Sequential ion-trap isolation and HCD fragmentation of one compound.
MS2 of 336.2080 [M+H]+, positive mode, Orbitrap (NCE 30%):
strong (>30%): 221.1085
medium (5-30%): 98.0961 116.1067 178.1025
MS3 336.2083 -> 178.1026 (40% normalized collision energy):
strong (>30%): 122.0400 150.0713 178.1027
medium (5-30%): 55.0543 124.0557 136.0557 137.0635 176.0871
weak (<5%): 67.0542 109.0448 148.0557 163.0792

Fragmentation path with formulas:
C18H27FN3O2+ -(C7H14N2O2)-> C11H13FN+
1. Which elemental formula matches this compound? C18H26FN3O2
2. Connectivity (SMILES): CC(O)C1CCN(C(=O)NC2CCCN(c3ccccc3F)C2)C1
